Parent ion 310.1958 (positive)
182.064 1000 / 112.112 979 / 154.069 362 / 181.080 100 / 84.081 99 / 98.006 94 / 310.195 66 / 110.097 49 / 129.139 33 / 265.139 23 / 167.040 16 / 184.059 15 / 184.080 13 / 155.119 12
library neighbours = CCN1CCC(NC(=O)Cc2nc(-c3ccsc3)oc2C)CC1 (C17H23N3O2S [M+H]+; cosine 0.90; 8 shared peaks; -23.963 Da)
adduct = [M+H]+
neutral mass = 309.1875
formula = C16H27N3OS
diagnostic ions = 84.081 = tetrahydropyridinium (piperidine type)
smiles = CC(C)(C)c1nc(CC(=O)NC2CCN(CC)CC2)cs1
instrument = Bruker timsTOF Pro 2
collision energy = 40 eV
